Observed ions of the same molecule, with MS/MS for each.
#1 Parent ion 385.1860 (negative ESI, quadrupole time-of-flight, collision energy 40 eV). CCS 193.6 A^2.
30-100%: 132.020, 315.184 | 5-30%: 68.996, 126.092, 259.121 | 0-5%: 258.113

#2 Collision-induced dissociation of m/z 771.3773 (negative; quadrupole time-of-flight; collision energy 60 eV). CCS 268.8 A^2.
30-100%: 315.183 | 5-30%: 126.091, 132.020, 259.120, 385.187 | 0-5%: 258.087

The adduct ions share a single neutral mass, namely 386.1933 from 385.1860 as [M-H]-, 386.1923 from 771.3773 as [2M-H]-.
Q: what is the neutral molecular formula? C18H25F3N4O2. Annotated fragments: from the [M-H]- precursor, 315.184 C17H23N4O2-, 259.121 C13H15N4O2-, 132.020 C6H2N3O-, 126.092 C7H12NO-, 68.996 CF3-. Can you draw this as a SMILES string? CC(C)(C)n1cc(C#N)cc1NC(=O)N1CCC(C(C)(O)C(F)(F)F)CC1.
